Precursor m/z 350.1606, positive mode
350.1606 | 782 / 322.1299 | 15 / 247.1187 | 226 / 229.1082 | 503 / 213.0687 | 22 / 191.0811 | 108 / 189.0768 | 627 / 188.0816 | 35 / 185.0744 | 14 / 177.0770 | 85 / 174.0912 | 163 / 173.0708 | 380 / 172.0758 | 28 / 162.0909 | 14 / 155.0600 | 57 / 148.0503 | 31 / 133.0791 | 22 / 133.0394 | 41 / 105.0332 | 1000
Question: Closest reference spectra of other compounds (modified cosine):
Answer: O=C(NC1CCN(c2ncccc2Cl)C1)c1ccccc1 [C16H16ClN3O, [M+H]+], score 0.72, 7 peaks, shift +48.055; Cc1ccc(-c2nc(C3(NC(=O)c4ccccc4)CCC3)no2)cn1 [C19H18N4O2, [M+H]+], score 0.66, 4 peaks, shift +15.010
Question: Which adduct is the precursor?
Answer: [M+H]+
Question: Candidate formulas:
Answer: C19H19N5O2 (-1.6 ppm), C12H24FN7S2 (+4.2 ppm), C14H22F3N5S (-4.2 ppm), C13H24ClN5O4 (+4.7 ppm); 26 CHNOPSFCl formulas within 5 ppm
Question: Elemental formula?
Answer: C19H19N5O2
Question: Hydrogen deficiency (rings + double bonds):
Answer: 13
Question: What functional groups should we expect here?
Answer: amide; benzene ring; pyridine; pyrrolidine
Question: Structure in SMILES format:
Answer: Cc1noc(-c2cccnc2N2CCC(NC(=O)c3ccccc3)C2)n1
Question: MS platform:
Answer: Orbitrap ID-X
Question: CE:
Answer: NCE 30
